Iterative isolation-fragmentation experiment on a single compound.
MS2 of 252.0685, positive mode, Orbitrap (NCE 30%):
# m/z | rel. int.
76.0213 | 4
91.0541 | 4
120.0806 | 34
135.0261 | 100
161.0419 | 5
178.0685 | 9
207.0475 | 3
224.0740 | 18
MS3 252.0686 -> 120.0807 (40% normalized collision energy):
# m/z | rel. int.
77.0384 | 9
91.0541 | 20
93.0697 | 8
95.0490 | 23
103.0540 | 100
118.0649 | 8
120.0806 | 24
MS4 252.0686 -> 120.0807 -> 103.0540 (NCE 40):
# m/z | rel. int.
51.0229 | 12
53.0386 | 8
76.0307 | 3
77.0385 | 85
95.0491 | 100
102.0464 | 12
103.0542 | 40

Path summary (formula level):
C12H14NO3S+ -(C4H4O3S)-> C8H10N+ -(H3N)-> C8H7+
adduct: [M+H]+
formula: C12H13NO3S
smiles: O=C(O)C1CSC(Cc2ccccc2)C(=O)N1
name: 6-benzyl-5-oxothiomorpholine-3-carboxylic acid
